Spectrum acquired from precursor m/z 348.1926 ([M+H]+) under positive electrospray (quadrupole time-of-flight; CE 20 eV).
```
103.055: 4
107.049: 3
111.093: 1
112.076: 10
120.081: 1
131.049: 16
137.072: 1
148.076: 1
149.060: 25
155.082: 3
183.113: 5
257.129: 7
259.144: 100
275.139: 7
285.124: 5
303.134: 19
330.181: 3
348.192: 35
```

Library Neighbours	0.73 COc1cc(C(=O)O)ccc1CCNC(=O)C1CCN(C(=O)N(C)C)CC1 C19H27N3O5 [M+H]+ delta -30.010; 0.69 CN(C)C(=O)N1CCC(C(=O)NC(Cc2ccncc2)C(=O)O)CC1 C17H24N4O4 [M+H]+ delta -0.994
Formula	C18H25N3O4
Fragments	303.134 C16H19N2O4+, 259.144 C15H19N2O2+, 149.060 C9H9O2+, 131.049 C9H7O+, 112.076 C6H10NO+
Neutral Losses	C2H7N (dimethylamine or ethylamine) to 303.134
Smiles	CN(C)C(=O)N1CCC(C(=O)NCC(C(=O)O)c2ccccc2)CC1
Name	3-{[1-(dimethylcarbamoyl)piperidin-4-yl]formamido}-2-phenylpropanoic acid
